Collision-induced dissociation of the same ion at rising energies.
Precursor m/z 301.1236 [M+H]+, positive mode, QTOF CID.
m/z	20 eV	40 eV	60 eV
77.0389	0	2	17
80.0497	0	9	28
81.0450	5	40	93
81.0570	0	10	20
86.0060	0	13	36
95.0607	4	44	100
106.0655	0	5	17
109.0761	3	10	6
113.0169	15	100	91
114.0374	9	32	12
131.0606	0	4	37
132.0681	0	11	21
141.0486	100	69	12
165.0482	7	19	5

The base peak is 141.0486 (C6H9N2S+) when the collision energy is low and 95.0607 (C5H7N2+) when it is high.
Fragments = 141.0486 C6H9N2S+; 95.0607 C5H7N2+; 81.0450 C4H5N2+; 80.0497 C5H6N+; 77.0389 C6H5+
Formula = C14H16N6S
Smiles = Cc1ccc(-n2nnnc2SCCCc2cn[nH]c2)cc1
